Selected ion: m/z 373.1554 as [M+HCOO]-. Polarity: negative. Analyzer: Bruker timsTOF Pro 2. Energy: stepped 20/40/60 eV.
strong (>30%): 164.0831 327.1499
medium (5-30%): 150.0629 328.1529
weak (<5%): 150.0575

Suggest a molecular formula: C14H24N4O3S
Which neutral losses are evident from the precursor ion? CH2O2 (formic acid from the adduct) to 327.1499
Structure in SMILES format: Cn1cc(C2CN(S(=O)(=O)CC(C)(C)C)CC2C(N)=O)cn1
